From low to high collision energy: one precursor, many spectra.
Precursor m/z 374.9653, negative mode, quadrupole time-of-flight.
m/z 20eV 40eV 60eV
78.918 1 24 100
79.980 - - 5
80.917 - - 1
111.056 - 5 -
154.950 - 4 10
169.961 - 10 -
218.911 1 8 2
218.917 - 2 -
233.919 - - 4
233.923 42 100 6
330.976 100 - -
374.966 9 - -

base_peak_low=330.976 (C11H12BrN2O3S-); base_peak_high=78.918 (Br-)
{"adduct": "[M-H]-", "formula": "C12H13BrN2O5S", "smiles": "CN1CC(NS(=O)(=O)c2ccc(C(=O)O)cc2Br)CC1=O"}
